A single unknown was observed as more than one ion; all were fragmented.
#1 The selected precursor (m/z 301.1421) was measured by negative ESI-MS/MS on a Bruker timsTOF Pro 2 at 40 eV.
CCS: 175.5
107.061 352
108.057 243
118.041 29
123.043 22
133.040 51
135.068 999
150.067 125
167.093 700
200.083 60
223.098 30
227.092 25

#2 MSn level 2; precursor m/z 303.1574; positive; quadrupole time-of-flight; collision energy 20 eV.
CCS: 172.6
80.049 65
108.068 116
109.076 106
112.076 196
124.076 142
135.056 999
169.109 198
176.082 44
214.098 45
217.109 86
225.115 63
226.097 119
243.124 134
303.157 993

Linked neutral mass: 302.1494 from 301.1421 as [M-H]-, 302.1501 from 303.1574 as [M+H]+
State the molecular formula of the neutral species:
C14H18N6O2
Annotated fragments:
from the [M-H]- precursor, 167.093 C7H11N4O-; 150.067 C7H8N3O-; 135.068 C6H7N4-; 108.057 C5H6N3-; 107.061 C6H7N2-
Output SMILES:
COC1CN(C(=O)c2cc(C3CC3)[nH]n2)CC1c1c[nH]nn1
